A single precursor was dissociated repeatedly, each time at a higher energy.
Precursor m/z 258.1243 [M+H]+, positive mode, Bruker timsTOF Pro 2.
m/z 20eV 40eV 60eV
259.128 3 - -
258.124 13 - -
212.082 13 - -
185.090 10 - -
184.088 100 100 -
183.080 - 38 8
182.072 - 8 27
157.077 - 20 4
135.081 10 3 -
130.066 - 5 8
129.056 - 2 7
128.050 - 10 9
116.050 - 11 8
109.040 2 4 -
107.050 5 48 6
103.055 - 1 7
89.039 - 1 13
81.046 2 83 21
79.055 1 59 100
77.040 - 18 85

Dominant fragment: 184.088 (C11H10N3+) at low energy, 79.055 (C6H7+) at high energy.
1. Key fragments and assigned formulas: 212.082 C12H10N3O+, 184.088 C11H10N3+, 182.072 C11H8N3+, 116.050 C8H6N+, 107.050 C7H7O+, 89.039 C7H5+, 81.046 C4H5N2+, 79.055 C6H7+
2. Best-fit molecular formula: C14H15N3O2
3. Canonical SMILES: CCOC(C(=O)Nc1cnccn1)c1ccccc1
